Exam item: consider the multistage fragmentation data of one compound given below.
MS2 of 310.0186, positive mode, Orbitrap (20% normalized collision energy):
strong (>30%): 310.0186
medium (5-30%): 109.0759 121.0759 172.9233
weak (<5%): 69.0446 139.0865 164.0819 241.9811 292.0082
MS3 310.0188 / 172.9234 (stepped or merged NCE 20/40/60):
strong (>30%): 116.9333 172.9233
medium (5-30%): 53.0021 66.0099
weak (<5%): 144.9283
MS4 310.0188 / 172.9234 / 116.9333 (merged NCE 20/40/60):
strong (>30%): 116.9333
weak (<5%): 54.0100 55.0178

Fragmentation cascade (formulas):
C12H13BrN3O2+, minus C7H11N3 gives C5H2BrO2+, minus C2O2 gives C3H2Br+
Which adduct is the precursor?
[M+H]+
Molecular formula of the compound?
C12H12BrN3O2
SMILES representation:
O=C(c1ccc(Br)o1)N1CC(Cn2ccnc2)C1
